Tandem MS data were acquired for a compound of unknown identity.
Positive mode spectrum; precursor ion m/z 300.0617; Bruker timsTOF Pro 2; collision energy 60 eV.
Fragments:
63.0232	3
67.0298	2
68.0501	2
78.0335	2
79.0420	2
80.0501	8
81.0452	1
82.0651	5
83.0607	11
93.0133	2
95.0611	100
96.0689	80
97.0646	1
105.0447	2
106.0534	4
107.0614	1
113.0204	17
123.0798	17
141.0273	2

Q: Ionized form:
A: [M+H]+
Q: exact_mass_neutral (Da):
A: 299.0540
Q: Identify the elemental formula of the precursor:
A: C12H12F2N3O2S+
Q: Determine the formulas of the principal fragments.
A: 113.0204 C6H3F2+
Q: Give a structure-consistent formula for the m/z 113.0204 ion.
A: C6H3F2+
Q: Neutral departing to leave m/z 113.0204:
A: C6H9N3O2S
Q: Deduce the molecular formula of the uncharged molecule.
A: C12H11F2N3O2S
Q: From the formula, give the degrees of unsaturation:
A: 8
Q: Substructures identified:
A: sulfonamide; benzene ring; pyrimidine; aryl fluoride
Q: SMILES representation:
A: Cc1cc(C)nc(NS(=O)(=O)c2cccc(F)c2F)n1
Q: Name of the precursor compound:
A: N-(4,6-dimethylpyrimidin-2-yl)-2,3-difluorobenzene-1-sulfonamide
